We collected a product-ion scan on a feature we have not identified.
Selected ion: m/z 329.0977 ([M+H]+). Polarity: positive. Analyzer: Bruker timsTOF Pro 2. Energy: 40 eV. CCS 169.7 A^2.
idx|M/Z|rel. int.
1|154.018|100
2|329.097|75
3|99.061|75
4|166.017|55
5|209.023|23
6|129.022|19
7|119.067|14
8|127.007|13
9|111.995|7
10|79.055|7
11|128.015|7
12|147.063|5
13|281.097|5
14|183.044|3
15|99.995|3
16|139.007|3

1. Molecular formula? C14H15ClF2N4O
2. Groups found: amide, pyridine, aryl chloride
3. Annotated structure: n1nc2c(Cl)cccn2c1CNC(=O)C1(C(F)F)CCCC1
